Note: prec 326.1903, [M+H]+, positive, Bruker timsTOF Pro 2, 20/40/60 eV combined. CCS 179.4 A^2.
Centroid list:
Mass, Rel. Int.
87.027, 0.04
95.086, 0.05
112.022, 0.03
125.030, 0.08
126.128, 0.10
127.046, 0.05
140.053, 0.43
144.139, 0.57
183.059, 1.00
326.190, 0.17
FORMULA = C16H27N3O2S
GROUPS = alcohol; urea; thiazole
SMILES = CCc1cnc(CCNC(=O)N(C)CC2CCCCC2O)s1
